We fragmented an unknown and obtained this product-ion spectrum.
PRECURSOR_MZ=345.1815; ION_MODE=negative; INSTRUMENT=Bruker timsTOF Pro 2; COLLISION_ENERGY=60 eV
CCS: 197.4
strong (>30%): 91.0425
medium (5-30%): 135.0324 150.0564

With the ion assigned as [M-H]-, the free molecule has mass 345.1815 + 1.0073 = 346.1888.
Formula: C19H26N2O4, -1.4 ppm, RDBE 8 (one of 38 candidates at 10 ppm).
Assigned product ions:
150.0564 C8H8NO2-, loss of C11H17NO2
135.0324 C7H5NO2-, loss of C12H20NO2
91.0425 C6H5N-, loss of C13H20NO4
Our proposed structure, COC(=O)c1cccc(NC(=O)C2(CC(=O)NC(C)C)CCCC2)c1, matches the formula C19H26N2O4.
